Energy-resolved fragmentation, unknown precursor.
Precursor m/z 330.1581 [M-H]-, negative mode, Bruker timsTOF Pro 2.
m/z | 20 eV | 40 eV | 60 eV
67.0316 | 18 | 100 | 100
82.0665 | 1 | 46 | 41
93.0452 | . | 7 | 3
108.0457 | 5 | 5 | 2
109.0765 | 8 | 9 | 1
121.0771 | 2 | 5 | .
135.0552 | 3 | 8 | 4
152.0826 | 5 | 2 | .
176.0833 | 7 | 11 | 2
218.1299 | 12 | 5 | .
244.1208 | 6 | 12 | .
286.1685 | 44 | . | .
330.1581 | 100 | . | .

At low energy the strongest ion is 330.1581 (C16H20N5O3-), but at high energy 67.0316 (C3H3N2-) outgrows it.
What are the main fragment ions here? 286.1685 C15H20N5O-, 244.1208 C12H14N5O-, 218.1299 C12H16N3O-, 176.0833 C9H10N3O-, 82.0665 C5H8N-, 67.0316 C3H3N2-. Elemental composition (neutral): C16H21N5O3. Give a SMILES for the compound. O=C(c1ccnn1CCC)N1CCC(n2cc(C(=O)O)cn2)CC1.
